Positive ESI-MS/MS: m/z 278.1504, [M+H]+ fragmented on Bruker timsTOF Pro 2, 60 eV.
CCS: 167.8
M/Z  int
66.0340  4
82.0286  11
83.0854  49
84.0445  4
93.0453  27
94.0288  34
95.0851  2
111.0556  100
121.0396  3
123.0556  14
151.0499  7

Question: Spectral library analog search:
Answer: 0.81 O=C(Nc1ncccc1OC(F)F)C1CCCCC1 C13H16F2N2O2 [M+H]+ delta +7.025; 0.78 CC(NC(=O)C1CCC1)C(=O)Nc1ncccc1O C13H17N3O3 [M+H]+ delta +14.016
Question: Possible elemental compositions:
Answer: C14H19N3O3 (+1.7 ppm), C11H20FN3O4 (-2.4 ppm), C14H22ClF2N (+8.1 ppm); 11 CHNOPSFCl formulas within 10 ppm
Question: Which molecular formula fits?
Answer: C14H19N3O3
Question: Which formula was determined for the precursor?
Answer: C14H20N3O3+
Question: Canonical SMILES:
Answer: O=C(CNC(=O)C1CCCCC1)Nc1ncccc1O
